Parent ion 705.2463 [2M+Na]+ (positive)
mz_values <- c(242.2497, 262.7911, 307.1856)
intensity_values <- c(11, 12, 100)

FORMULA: C16H23NO5S
INSTRUMENT: Bruker timsTOF Pro 2
COLLISION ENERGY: stepped 40/60 eV
CCS: 273.2
